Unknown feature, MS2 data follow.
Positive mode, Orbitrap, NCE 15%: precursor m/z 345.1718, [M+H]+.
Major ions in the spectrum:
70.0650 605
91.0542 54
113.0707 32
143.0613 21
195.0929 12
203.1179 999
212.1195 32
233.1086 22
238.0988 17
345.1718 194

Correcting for [M+H]+, the parent compound comes out at 345.1718 - 1.0073 = 344.1645 Da.
Formula: C18H21FN4O2, -1.0 ppm, RDBE 10 (one of 28 candidates at 5 ppm).
With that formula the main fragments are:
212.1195 C10H15FN3O+, loss of C8H7NO
203.1179 C12H15N2O+, loss of C6H7FN2O
113.0707 C5H9N2O+, loss of C13H13FN2O
91.0542 C7H7+, loss of C11H15FN4O2; benzyl/tropylium
70.0650 C4H8N+, loss of C14H14FN3O2; pyrrolinium (proline/pyrrolidine immonium)
The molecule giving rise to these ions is CCc1ncnc(OC2CCN(C(=O)NCc3ccccc3)C2)c1F (C18H21FN4O2).
